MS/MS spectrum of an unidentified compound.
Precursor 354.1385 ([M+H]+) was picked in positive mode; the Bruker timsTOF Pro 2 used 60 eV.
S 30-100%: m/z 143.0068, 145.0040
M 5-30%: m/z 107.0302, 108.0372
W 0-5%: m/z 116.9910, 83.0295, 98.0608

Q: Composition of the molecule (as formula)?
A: C17H21ClFN3O2
Q: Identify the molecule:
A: (2R)-N-[(3R)-1-[(4-chloro-2-fluorophenyl)methyl]pyrrolidin-3-yl]-6-oxopiperidine-2-carboxamide
Q: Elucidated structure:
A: O=C1CCCC(C(=O)NC2CCN(Cc3ccc(Cl)cc3F)C2)N1
